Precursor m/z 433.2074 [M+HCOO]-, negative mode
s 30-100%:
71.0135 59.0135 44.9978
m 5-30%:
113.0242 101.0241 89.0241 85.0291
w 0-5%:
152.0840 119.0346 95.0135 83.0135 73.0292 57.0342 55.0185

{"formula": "C19H32O8", "precursor_ion": "C20H33O10-", "fragments": "89.0241 C3H5O3-; 85.0291 C4H5O2-; 71.0135 C3H3O2-; 59.0135 C2H3O2-; 44.9978 CHO2-", "class": "Fatty acyl glycosides", "np_class": "Terpenoids / Apocarotenoids / Apocarotenoids(ε-)", "name": "icariside B5", "smiles": "C(O)C1OC(OC(C)CCC2(O)C(C)=CC(=O)CC2(C)C)C(O)C(O)C1O", "reported_from": "Sarcandra glabra, Camellia sinensis", "instrument": "Orbitrap ID-X", "collision_energy": "60% (normalized)"}
